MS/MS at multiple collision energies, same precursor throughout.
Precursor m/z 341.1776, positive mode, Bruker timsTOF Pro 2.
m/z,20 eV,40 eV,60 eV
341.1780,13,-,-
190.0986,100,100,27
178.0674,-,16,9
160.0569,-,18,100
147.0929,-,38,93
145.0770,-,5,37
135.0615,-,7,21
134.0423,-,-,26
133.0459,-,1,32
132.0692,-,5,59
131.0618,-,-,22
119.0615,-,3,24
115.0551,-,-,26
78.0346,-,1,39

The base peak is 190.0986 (C10H12N3O+) when the collision energy is low and 160.0569 (C10H7FN+) when it is high.
adduct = [M+H]+
fragments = 190.0986 C10H12N3O+, 178.0674 C10H9FNO+, 160.0569 C10H7FN+, 135.0615 C9H8F+, 134.0423 C8H5FN+, 133.0459 C9H6F+
formula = C19H21FN4O
smiles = O=C(NC1CCN(c2ccccn2)C1)N1CCc2ccc(F)cc2C1
name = 7-fluoro-N-[1-(pyridin-2-yl)pyrrolidin-3-yl]-1,2,3,4-tetrahydroisoquinoline-2-carboxamide
